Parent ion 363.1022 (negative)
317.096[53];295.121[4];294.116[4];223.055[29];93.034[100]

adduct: [M+HCOO]-
formula: C16H18N2O3S
neutral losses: CH2O2 (formic acid from the adduct) to 317.096
groups: amide; benzene ring; thiophene
name: N2-(1-phenoxybutan-2-yl)thiophene-2,4-dicarboxamide
smiles: CCC(COc1ccccc1)NC(=O)c1cc(C(N)=O)cs1
instrument: Bruker timsTOF Pro 2
collision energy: 20 eV
ccs: 187.2
